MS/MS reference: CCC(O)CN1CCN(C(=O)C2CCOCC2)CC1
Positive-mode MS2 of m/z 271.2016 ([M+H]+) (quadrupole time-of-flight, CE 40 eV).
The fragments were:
mass/charge, RelativeIntensity, label
67.054, 0.36, C5H7+
70.065, 0.12, C4H8N+
84.069, 0.14, C4H8N2+
85.065, 0.73, C5H9O+
86.097, 0.10, C5H12N+
87.092, 0.06, C4H11N2+
98.097, 0.24, C6H12N+
99.093, 0.26, C5H11N2+
112.113, 0.27, C7H14N+
116.108, 0.05, C6H14NO+
141.140, 1.00, C8H17N2+
156.102, 0.10, C8H14NO2+
157.134, 0.08, C8H17N2O+
159.150, 0.94, C8H19N2O+
182.118, 0.20, C10H16NO2+
228.161, 0.09, C12H22NO3+
